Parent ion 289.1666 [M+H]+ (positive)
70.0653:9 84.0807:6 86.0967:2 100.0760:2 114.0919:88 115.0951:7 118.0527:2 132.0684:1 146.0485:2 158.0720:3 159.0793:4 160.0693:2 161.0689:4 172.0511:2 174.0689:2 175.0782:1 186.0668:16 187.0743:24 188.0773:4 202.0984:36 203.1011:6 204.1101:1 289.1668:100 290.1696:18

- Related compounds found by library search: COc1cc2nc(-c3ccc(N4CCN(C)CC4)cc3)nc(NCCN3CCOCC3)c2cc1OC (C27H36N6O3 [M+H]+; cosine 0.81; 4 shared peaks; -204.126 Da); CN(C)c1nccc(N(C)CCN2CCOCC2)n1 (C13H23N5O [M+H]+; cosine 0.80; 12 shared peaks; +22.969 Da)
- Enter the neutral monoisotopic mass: 288.1586
- Possible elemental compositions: C8H20N10S (0.0 ppm), C10H23F3N4S (-0.8 ppm), C15H20N4O2 (+2.4 ppm); 15 CHNOPSFCl formulas within 10 ppm
- Formula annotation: C15H20N4O2
- Fragment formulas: 202.0984 C11H12N3O+; 186.0668 C10H8N3O+; 114.0919 C6H12NO+
- Characteristic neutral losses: C4H9NO (morpholine) to 202.0984
- Which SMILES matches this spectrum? c1ccc2ncnc(NCCN3CCOCC3)c2c1OC
- Structure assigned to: 5-methoxy-N-[2-(morpholin-4-yl)ethyl]quinazolin-4-amine
- Instrument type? Bruker timsTOF Pro 2
- Which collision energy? stepped 20/40/60 eV
- CCS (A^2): 165.0
